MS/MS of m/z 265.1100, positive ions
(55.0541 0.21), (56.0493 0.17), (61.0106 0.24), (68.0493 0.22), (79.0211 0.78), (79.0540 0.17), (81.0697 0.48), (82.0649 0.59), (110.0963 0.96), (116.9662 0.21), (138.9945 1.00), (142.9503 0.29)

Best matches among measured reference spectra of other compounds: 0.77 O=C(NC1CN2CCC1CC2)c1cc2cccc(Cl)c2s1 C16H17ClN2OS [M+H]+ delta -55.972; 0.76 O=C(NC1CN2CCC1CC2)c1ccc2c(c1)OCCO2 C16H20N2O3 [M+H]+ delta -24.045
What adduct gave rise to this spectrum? [M+H]+
neutral_monoisotopic_mass: 264.1029
Which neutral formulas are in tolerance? C14H17ClN2O (-0.8 ppm), C12H13FN4O2 (+1.8 ppm), C9H17ClF4N2 (+4.1 ppm), C10H18FN2O3P (-4.5 ppm); 9 CHNOPSFCl formulas within 5 ppm
What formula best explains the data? C14H17ClN2O
Which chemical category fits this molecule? Benzene and substituted derivatives / Benzoic acids and derivatives
Structure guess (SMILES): c1cc(Cl)ccc1C(=O)NC1CN2CCC1CC2
Instrument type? Orbitrap ID-X
CE: 60% (normalized)
